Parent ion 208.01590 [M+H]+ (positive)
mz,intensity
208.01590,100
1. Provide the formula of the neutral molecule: C10H6ClNO2
2. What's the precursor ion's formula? C10H7ClNO2+
3. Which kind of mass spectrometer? Orbitrap ID-X
4. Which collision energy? 20% (normalized)
